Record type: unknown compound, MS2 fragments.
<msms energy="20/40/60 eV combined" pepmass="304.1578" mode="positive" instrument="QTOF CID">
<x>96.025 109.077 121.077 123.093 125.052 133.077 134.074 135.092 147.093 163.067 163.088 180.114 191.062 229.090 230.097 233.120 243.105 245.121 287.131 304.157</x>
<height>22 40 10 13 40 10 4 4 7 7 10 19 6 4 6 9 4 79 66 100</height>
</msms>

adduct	[M+H]+
precursor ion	C15H19FN5O+
neutral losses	H3N (ammonia) to 287.131
formula	C15H18FN5O
smiles	Cc1c(C2CN(c3ccc(F)cn3)CC2C(N)=O)cnn1C
name	(3R,4S)-4-(1,5-dimethyl-1H-pyrazol-4-yl)-1-(5-fluoropyridin-2-yl)pyrrolidine-3-carboxamide
